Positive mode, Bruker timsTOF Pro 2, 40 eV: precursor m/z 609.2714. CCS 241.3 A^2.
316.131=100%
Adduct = [2M+Na]+
Neutral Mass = 293.1409
Formula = C11H23N3O4S
